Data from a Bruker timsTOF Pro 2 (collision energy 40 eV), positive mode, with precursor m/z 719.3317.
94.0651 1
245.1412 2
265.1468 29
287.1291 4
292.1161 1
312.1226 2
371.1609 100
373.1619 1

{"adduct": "[2M+Na]+", "formula": "C16H21FN6O2", "smiles": "Cc1nc(CN2CC(F)CC2CNC(=O)c2n[nH]c3c2CCC3)no1"}
